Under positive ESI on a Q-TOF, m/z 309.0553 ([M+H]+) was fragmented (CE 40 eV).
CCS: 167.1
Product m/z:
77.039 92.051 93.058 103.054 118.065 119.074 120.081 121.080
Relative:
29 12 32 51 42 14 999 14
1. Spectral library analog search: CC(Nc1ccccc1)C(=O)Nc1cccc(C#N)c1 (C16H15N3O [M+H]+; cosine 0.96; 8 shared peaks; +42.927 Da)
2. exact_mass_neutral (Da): 308.0483
3. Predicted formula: C15H14Cl2N2O
4. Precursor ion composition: C15H15Cl2N2O+
5. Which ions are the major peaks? 120.081 C8H10N+; 118.065 C8H8N+; 103.054 C8H7+; 93.058 C6H7N+
6. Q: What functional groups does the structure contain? amide, aniline nitrogen, benzene ring, aryl chloride
7. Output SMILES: CC(Nc1ccccc1)C(=O)Nc1ccc(Cl)cc1Cl
